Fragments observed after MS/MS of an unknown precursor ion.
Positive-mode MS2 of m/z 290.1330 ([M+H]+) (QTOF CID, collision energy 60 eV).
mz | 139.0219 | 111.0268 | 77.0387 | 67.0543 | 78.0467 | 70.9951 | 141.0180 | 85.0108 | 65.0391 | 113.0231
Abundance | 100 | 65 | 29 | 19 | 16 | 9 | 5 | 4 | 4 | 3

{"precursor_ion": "C15H20N3OS+", "formula": "C15H19N3OS", "rdbe": "8", "smiles": "Cc1cc(C(=O)N2CCCC(n3ccnc3)C2)c(C)s1"}
